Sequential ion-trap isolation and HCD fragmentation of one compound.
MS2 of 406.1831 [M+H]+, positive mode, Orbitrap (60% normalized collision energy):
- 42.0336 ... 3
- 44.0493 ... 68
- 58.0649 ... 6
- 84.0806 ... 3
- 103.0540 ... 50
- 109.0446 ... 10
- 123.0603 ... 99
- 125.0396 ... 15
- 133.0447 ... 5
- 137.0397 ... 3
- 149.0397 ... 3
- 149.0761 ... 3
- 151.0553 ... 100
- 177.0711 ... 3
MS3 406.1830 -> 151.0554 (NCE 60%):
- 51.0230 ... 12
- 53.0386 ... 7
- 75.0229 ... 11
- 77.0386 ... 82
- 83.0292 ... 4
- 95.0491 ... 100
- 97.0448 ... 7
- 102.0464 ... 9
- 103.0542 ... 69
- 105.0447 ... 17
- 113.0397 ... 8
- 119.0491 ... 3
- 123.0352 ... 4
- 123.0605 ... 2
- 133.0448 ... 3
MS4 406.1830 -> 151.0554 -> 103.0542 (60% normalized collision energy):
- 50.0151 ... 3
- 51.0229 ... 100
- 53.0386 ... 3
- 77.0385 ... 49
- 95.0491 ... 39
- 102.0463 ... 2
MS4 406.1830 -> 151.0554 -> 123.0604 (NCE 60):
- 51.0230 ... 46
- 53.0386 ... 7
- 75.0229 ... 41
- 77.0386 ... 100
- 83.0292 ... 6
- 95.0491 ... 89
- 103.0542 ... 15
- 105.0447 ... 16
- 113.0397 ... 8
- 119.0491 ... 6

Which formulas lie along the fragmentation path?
C22H26F2NO4+ -(C13H18FNO3)-> C9H8FO+ -(CHFO)-> C8H7+
C22H26F2NO4+ -(C13H18FNO3)-> C9H8FO+ -(CO)-> C8H8F+
{"formula": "C22H25F2NO4", "smiles": "OC(CNCC(O)C1CCc2cc(F)ccc2O1)C1CCc2cc(F)ccc2O1", "name": "Levonebivolol"}
